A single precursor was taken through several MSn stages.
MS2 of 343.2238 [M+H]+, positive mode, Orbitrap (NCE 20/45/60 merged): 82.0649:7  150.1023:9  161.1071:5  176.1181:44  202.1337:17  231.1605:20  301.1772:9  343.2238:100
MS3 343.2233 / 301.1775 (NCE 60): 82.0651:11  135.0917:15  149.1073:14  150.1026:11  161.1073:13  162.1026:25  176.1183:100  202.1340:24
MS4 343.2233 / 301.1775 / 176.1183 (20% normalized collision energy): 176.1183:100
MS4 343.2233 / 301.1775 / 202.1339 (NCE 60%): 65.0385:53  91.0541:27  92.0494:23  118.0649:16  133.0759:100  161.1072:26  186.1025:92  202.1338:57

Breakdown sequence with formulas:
C18H27N6O+, minus C3H6 gives C15H21N6O+, minus C5H7N3O gives C10H14N3+
C18H27N6O+, minus C3H6 gives C15H21N6O+, minus C3H5N3O gives C12H16N3+
Formula: C18H26N6O
Proposed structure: Cc1nc2c(c(N3CCN(Cc4nc(C(C)C)no4)CC3)n1)CCC2
